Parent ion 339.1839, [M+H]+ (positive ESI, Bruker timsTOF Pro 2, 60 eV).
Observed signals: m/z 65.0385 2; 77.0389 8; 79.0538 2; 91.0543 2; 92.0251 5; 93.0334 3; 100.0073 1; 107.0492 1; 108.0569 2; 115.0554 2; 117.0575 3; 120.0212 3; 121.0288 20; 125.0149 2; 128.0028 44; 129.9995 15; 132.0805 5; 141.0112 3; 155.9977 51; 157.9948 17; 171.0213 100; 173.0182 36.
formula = C18H27ClN2O2
smiles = c1(OC)cc(CN2CC3CCC(N)C3C2)cc(Cl)c1OCCC
